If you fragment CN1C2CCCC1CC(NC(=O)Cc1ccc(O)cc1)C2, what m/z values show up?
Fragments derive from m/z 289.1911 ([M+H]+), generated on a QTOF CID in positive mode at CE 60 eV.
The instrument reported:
BEGIN PEAKS
70.0664:18 <C4H8N+>
77.0397:38 <C6H5+>
79.0554:52 <C6H7+>
80.0504:4 <C5H6N+>
81.0709:15 <C6H9+>
82.0660:15 <C5H8N+>
91.0553:19 <C7H7+>
94.0663:3 <C6H8N+>
95.0740:2 <C6H9N+>
96.0821:19 <C6H10N+>
97.0895:13 <C6H11N+>
107.0500:100 <C7H7O+>
108.0809:3 <C7H10N+>
110.0975:4 <C7H12N+>
124.1130:5 <C8H14N+>
138.1285:17 <C9H16N+>
END PEAKS
